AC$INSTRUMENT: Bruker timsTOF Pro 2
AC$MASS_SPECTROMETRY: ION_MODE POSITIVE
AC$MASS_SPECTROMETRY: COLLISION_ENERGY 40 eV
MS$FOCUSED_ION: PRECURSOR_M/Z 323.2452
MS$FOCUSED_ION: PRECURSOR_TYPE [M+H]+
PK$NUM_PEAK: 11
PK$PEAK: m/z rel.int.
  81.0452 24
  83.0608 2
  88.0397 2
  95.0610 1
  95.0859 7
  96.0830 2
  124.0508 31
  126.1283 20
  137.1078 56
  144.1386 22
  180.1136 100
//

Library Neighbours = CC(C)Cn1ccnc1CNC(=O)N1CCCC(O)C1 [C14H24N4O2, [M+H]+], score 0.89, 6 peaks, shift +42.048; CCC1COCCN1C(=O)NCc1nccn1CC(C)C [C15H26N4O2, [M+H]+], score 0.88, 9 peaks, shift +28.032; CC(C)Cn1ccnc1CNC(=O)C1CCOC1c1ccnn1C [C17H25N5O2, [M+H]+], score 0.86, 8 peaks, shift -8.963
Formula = C17H30N4O2
Fragments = 180.1136 C9H14N3O+, 137.1078 C8H13N2+, 124.0508 C5H6N3O+
Smiles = CC(C)Cn1ccnc1CNC(=O)N(C)CC1CCCCC1O
Name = 1-[(2-hydroxycyclohexyl)methyl]-1-methyl-3-{[1-(2-methylpropyl)-1H-imidazol-2-yl]methyl}urea
